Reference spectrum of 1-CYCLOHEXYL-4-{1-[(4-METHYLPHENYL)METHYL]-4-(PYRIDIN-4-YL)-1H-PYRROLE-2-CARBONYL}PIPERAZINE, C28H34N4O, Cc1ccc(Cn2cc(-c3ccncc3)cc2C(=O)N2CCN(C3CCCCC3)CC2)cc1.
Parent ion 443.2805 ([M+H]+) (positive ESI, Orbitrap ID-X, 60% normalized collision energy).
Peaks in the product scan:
**large (above 30% of base peak)** 105.070 275.117
**medium (5-30%)** 171.055 260.094 113.071 87.092 169.170 247.123 85.076
**small (below 5%)** 55.054 274.110 70.065 71.060 167.154
